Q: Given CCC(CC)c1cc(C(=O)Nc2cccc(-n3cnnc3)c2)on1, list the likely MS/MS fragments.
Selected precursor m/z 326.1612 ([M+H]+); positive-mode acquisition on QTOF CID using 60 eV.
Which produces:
major	90.0343, 92.0498, 133.0639, 160.0749, 161.0824, 171.0670, 187.0622
moderate	65.0385, 118.0290, 132.0445, 145.0402, 173.0824
CCS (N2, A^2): 195.1
